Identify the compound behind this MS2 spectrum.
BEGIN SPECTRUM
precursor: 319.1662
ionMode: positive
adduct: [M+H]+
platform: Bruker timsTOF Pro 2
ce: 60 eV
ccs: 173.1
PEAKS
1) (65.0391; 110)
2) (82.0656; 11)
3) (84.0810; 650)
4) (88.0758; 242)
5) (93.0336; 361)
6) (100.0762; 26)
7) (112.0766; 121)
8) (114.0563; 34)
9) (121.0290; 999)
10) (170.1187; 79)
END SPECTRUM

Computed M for [M+H]+: 319.1662 - 1.0073 = 318.1589
The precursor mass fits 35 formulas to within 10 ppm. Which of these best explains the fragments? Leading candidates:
C10H22N8O2S +0.9 ppm, 100%
C17H22N2O4 +3.0 ppm, 100%
C11H23N6O3P +6.3 ppm, 100%
C10H19FN8O3 +7.9 ppm, 100%
C12H20F2N6O2 -8.4 ppm, 100%
Rather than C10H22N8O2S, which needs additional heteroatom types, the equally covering C17H22N2O4 is selected (+3.0 ppm, RDBE 8).
Peak-by-peak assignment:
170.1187 C9H16NO2+, loss of C8H7NO2
121.0290 C7H5O2+, loss of C10H18N2O2
112.0766 C6H10NO+, loss of C11H13NO3
93.0336 C6H5O+, loss of C11H18N2O3
88.0758 C4H10NO+, loss of C13H13NO3
84.0810 C5H10N+, loss of C12H13NO4; tetrahydropyridinium (piperidine type)
65.0391 C5H5+, loss of C12H18N2O4
Suggested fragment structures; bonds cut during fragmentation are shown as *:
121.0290 *C(=O)c1ccccc1O
93.0336 *c1ccccc1O
88.0758 *N1CCOCC1
84.0810 *C1CCCN(*)C1
Compound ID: 2-[3-(morpholine-4-carbonyl)piperidine-1-carbonyl]phenol; molecular formula C17H22N2O4; SMILES C(=O)(C1CCCN(C(=O)c2ccccc2O)C1)N1CCOCC1
Caveat: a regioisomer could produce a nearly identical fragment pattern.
